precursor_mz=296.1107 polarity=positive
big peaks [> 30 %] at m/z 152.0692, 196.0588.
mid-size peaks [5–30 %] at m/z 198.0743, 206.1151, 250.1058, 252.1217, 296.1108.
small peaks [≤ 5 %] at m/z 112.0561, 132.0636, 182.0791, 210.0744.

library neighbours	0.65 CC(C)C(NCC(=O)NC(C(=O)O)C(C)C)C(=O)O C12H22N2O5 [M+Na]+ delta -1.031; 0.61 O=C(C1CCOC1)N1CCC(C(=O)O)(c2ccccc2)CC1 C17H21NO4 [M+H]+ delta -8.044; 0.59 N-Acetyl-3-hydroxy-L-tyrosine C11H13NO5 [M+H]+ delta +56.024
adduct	[M+H]+
formula	C12H16F3NO4
fragments	252.1217 C11H17F3NO2+; 250.1058 C11H15F3NO2+; 210.0744 C8H11F3NO2+; 206.1151 C10H15F3N+; 198.0743 C7H11F3NO2+; 196.0588 C7H9F3NO2+; 152.0692 C6H9F3N+
neutral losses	CO2 (carbon dioxide) to 252.1217, CH2O2 (formic acid (or H2O + CO)) to 250.1058
smiles	O=C(O)C1CC(C(F)(F)F)CCN1C(=O)OCC1CC1
name	1-[(cyclopropylmethoxy)carbonyl]-4-(trifluoromethyl)piperidine-2-carboxylic acid
instrument	Bruker timsTOF Pro 2
collision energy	stepped 20/40/60 eV
ccs	158.4
